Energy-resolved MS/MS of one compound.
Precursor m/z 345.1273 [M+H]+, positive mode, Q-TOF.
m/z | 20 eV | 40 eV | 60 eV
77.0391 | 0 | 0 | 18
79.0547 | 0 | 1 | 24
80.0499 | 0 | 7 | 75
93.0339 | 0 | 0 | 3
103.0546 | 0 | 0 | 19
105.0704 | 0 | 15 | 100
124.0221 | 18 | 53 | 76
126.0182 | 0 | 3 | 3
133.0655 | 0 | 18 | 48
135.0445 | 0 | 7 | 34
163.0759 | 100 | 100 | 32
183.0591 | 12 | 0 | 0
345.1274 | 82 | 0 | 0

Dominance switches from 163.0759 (C10H11O2+) to 105.0704 (C8H9+) across the collision energy range.
Question: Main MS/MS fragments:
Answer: 183.0591 C8H11N2OS+; 163.0759 C10H11O2+; 133.0655 C9H9O+; 124.0221 C6H6NS+; 105.0704 C8H9+; 103.0546 C8H7+; 80.0499 C5H6N+; 79.0547 C6H7+
Question: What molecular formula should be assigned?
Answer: C18H20N2O3S
Question: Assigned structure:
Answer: CC(C)(NC(=O)CSCc1ccncc1)c1ccc2c(c1)OCO2
Question: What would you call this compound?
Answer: N-[2-(1,3-dioxaindan-5-yl)propan-2-yl]-2-{[(pyridin-4-yl)methyl]sulfanyl}acetamide
